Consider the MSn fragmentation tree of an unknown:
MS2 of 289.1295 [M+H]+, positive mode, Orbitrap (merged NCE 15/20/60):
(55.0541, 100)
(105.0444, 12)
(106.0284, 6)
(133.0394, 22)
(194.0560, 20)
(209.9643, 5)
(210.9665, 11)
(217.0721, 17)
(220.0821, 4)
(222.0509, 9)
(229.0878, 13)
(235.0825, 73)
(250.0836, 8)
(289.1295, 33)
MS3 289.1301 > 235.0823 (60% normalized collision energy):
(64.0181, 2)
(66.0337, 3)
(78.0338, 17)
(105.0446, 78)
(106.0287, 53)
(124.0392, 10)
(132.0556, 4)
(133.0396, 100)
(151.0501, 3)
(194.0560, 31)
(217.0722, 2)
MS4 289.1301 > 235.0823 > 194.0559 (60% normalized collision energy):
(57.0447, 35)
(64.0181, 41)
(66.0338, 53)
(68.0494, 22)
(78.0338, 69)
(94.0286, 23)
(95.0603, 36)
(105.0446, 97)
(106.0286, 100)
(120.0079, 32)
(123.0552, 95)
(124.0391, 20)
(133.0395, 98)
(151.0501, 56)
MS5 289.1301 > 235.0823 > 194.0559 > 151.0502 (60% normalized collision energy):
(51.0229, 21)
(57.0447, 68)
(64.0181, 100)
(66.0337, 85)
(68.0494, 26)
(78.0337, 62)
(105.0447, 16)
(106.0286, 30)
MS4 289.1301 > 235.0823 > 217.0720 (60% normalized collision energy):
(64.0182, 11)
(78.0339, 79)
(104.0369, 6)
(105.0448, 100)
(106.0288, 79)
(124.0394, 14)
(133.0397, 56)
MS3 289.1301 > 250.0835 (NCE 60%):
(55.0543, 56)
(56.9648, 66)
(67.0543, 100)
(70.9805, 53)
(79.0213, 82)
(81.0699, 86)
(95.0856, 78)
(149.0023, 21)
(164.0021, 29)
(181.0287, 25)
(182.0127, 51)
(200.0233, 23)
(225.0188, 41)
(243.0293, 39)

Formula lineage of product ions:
C14H17N4O3+ -(C4H6)-> C10H11N4O3+ -(C2H3N)-> C8H8N3O3+ -(CHNO)-> C7H7N2O2+
C14H17N4O3+ -(C4H6)-> C10H11N4O3+ -(H2O)-> C10H9N4O2+
C14H17N4O3+ -(H7O2)-> C14H10N4O+
Proposed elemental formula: C14H16N4O3
SMILES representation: CN(CC1CC1)C(=O)c1ccc2c(=O)[nH]c(=O)n(C)c2n1
